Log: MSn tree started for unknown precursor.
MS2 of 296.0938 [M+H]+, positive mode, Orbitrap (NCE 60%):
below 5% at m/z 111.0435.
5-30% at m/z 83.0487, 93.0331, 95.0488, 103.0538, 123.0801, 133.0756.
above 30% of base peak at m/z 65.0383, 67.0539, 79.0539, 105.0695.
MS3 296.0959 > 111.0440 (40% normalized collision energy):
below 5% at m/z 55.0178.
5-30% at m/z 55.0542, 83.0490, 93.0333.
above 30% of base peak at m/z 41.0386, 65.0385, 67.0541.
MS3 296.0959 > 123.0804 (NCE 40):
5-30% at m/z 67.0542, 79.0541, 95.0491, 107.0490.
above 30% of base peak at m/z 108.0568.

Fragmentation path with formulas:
C14H18NO4S+ -(C8H11NO2S)-> C6H7O2+
Which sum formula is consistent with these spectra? C14H17NO4S
Identify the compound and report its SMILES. Cc1ccc(S(=O)(=O)NC2C=CC(C(=O)O)C2)cc1C
